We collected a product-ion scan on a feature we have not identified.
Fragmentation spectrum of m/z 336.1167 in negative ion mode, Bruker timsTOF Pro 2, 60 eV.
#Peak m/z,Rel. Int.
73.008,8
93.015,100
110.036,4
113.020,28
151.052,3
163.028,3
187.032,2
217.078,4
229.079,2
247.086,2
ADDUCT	[M-H]-
FORMULA	C16H17F2N3O3
SMILES	Cc1noc(C(NC(=O)c2cc(F)ccc2F)C2CCOCC2)n1
NAME	2,5-difluoro-N-[(3-methyl-1,2,4-oxadiazol-5-yl)(oxan-4-yl)methyl]benzamide
